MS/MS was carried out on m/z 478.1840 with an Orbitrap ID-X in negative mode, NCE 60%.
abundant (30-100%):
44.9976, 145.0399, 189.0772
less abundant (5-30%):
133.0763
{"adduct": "[M+HCOO]-", "candidate_formulas": "C18H27F3N5O2P (+0.8 ppm), C22H23N7O3 (-1.0 ppm), C22H28F5NS (-1.1 ppm), C13H31N5O9S (+3.6 ppm), C21H27F4NO4 (-4.2 ppm); 72 CHNOPSFCl formulas within 5 ppm", "formula": "C22H23N7O3", "groups": "amide; benzene ring; pyrazole; pyrimidine", "smiles": "Cc1cc(C)n(-c2ccc(=O)n(CCNC(=O)CCn3cnc4ccccc4c3=O)n2)n1"}
